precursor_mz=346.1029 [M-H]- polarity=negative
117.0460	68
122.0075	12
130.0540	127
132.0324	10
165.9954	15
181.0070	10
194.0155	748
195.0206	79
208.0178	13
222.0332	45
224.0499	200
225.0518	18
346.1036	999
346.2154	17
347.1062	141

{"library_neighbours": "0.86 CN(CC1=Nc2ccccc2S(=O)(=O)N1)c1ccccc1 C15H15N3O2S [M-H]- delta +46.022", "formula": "C17H18FN3O2S", "precursor_ion": "C17H17FN3O2S-", "fragments": "224.0499 C9H10N3O2S-, 194.0155 C8H6N2O2S-, 130.0540 C8H6N2-", "smiles": "CN(CCc1ccc(F)cc1)CC1=Nc2ccccc2S(=O)(=O)N1", "instrument": "Bruker timsTOF Pro 2", "collision_energy": "stepped 20/40/60 eV", "ccs": "179.4"}
